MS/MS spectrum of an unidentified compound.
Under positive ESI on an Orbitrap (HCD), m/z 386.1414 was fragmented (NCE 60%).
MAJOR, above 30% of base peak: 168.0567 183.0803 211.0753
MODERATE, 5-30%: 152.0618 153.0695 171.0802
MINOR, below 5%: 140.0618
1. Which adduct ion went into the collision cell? [M+H]+
2. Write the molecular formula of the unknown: C21H23NO4S
3. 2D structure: COC(=O)CSC1CCN(C(=O)c2ccc(-c3cccc(OC)c3)cc2)C1
